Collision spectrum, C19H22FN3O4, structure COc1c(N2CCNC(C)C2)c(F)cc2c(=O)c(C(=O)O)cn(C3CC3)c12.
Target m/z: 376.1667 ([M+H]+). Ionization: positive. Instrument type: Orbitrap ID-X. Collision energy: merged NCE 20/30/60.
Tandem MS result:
m/e = 44.0495, 192.0456, 217.0775, 219.0567, 220.0648, 232.0769, 233.0724, 245.0723, 245.1083, 259.0878, 260.0957, 261.1035, 274.1118, 289.1352, 332.1772, 376.1671
Abund = 0.139, 0.190, 0.121, 0.519, 0.163, 0.126, 0.171, 0.425, 0.110, 0.158, 0.130, 0.472, 0.314, 0.608, 0.603, 1.000
annotation = C2H6N+, C10H7FNO2+, C12H10FN2O+, C11H8FN2O2+, C11H9FN2O2+, C13H11FNO2+, C12H10FN2O2+, C13H10FN2O2+, C14H14FN2O+, C14H12FN2O2+, C14H13FN2O2+, C14H14FN2O2+, C15H15FN2O2+, C16H18FN2O2+, C18H23FN3O2+, C19H23FN3O4+
